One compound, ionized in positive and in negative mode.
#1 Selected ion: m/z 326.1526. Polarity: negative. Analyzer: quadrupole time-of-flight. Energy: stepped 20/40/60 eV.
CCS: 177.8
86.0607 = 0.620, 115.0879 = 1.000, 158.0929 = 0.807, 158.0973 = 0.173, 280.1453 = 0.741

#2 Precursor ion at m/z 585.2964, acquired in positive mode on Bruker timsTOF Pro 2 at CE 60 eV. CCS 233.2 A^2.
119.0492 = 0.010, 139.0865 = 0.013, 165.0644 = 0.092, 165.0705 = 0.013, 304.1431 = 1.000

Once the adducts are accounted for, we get 281.1544 from 326.1526 as [M+HCOO]-; 281.1536 from 585.2964 as [2M+Na]+.
What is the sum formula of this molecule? C14H20FN3O2. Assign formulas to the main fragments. from the [M+HCOO]- precursor, 280.1453 C14H19FN3O2-, 158.0929 C6H12N3O2-, 115.0879 C5H11N2O-, 86.0607 C4H8NO-. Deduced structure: C(Cc1cccc(F)c1)NC(=O)NCC(C)(C)C(N)=O. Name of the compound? 3-({[2-(3-fluorophenyl)ethyl]carbamoyl}amino)-2,2-dimethylpropanamide.
